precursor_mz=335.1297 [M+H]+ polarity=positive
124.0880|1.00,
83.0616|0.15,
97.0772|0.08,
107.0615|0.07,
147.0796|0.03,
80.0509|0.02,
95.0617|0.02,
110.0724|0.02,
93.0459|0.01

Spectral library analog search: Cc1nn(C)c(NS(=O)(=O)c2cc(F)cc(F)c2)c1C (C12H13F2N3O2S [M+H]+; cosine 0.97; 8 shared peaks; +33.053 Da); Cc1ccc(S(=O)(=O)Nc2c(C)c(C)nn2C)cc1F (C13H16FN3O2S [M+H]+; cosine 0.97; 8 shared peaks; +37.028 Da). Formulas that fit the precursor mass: C14H18N6O2S (+3.7 ppm), C10H18N6O7 (-3.8 ppm), C9H16F2N10S (-7.2 ppm), C15H23FO5S (-7.8 ppm); 70 CHNOPSFCl formulas within 10 ppm. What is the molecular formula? C14H18N6O2S. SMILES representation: Cc1nn(C)c(NS(=O)(=O)c2cnc3c(c2)c(C)nn3C)c1C. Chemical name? 1,3-dimethyl-N-(1,3,4-trimethyl-1H-pyrazol-5-yl)-1H-pyrazolo[3,4-b]pyridine-5-sulfonamide. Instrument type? Bruker timsTOF Pro 2. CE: 60 eV. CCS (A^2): 179.2.
